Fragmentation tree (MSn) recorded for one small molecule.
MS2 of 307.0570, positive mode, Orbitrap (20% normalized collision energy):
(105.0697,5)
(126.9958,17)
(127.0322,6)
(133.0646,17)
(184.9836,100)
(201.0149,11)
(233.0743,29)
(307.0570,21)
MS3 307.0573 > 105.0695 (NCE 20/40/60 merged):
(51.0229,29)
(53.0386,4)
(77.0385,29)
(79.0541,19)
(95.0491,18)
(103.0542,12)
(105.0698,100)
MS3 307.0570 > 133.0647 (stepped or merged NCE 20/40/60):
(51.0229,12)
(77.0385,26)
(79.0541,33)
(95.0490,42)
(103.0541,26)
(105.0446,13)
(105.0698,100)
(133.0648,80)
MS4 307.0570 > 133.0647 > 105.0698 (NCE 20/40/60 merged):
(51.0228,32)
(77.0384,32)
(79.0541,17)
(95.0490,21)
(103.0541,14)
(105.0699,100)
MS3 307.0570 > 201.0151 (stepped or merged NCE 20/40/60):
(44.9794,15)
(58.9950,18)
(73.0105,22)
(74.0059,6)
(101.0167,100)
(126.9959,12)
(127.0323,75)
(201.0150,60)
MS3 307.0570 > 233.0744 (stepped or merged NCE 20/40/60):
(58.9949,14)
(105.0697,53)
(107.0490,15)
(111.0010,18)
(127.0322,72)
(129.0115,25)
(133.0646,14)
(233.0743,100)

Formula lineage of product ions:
C14H15N2O2S2+ -(C6H6N2O2S2)-> C8H9+
C14H15N2O2S2+ -(C5H6N2OS2)-> C9H9O+ -(CO)-> C8H9+
C14H15N2O2S2+ -(C2H2OS)-> C12H13N2OS+
Selected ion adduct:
[M+H]+
What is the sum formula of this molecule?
C14H14N2O2S2
Identify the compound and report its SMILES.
CCOc1ccccc1C1SCC(=O)N1c1nccs1
